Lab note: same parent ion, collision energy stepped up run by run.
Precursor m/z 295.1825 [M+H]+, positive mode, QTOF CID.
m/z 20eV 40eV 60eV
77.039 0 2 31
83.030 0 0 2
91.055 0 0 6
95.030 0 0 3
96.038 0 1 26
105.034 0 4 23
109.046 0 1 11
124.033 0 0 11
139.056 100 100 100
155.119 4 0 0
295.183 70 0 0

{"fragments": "139.056 C8H8FO+; 124.033 C7H5FO+; 109.046 C7H6F+; 96.038 C6H5F+", "formula": "C16H23FN2O2", "name": "2-{1-[(3-fluoro-4-methoxyphenyl)methyl]azepan-4-yl}acetamide", "smiles": "C1CN(Cc2ccc(OC)c(F)c2)CCCC1CC(N)=O"}
